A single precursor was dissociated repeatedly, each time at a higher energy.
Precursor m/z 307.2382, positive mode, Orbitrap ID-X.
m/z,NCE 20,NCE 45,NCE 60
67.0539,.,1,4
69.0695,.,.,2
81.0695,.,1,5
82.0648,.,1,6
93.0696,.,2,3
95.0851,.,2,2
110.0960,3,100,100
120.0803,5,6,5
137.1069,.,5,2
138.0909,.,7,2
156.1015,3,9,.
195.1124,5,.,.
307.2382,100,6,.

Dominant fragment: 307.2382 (C18H31N2O2+) at low energy, 110.0960 (C7H12N+) at high energy.
{"adduct": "[M+H]+", "fragments": "110.0960 C7H12N+", "formula": "C18H30N2O2", "smiles": "O=C(NC1CCC2(CCOCC2)CC1)C12CCCC1NCC2"}
